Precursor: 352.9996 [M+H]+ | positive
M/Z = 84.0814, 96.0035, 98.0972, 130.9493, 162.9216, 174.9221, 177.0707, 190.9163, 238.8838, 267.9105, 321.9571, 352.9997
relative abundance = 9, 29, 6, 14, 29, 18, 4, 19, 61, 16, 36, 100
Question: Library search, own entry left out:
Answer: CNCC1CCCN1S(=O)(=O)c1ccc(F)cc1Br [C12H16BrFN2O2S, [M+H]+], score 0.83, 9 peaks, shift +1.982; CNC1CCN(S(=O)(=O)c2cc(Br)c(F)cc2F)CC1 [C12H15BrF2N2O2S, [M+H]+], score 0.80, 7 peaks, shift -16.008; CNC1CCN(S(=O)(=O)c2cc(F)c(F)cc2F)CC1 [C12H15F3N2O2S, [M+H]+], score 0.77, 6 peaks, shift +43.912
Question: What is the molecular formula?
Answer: C11H17BrN2O2S2
Question: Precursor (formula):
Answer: C11H18BrN2O2S2+
Question: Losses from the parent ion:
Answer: CH5N (methylamine) to 321.9571
Question: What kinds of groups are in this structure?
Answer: secondary amine; sulfonamide; pyrrolidine; thiophene; aryl bromide
Question: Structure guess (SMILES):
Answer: CNCC1CCCN1S(=O)(=O)c1cc(C)c(Br)s1
Question: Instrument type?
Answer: Bruker timsTOF Pro 2
Question: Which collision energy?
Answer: stepped 20/40/60 eV
